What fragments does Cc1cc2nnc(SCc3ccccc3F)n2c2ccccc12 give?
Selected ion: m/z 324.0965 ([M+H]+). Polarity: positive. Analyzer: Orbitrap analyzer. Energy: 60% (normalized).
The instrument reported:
83.0289 3
109.0446 100 C7H6F+
130.0650 4
142.0524 13
143.0727 8
157.0757 94
169.0758 7
214.0432 42 C11H8N3S+
215.0509 97 C11H9N3S+
